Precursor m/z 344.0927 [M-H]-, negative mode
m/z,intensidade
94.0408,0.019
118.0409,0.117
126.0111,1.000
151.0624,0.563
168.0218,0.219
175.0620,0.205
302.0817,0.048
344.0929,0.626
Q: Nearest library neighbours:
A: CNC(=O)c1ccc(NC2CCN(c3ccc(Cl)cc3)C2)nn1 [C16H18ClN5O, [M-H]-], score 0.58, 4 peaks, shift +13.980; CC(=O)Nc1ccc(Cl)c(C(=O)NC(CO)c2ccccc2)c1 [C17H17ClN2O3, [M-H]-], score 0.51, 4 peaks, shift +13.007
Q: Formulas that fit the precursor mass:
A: C16H16ClN5O2 (+2.1 ppm), C10H16F4N5O2P (+6.4 ppm), C13H22ClF2NO3S (+6.6 ppm), C16H21ClFNO2S (+9.9 ppm); 78 CHNOPSFCl formulas within 10 ppm
Q: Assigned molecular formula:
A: C16H16ClN5O2
Q: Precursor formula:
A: C16H15ClN5O2-
Q: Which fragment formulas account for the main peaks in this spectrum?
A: 302.0817 C14H13ClN5O-; 175.0620 C8H7N4O-; 168.0218 C8H7ClNO-; 151.0624 C6H7N4O-; 126.0111 C6H5ClN-; 118.0409 C6H4N3-
Q: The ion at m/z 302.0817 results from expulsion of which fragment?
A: C2H2O
Q: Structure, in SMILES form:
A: CNC(=O)c1ccc(NC2CC(=O)N(c3ccccc3Cl)C2)nn1
Q: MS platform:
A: Bruker timsTOF Pro 2
Q: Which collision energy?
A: 20 eV
Q: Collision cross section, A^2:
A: 187.1
